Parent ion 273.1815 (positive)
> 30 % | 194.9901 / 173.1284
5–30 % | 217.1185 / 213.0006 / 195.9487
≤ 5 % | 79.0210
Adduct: [M+H]+
Candidate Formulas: C13H24N2O4 (+2.3 ppm), C14H20N6 (-2.6 ppm), C16H23F3 (-3.5 ppm)
Formula: C13H24N2O4
Instrument: Orbitrap ID-X
Collision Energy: NCE 15%
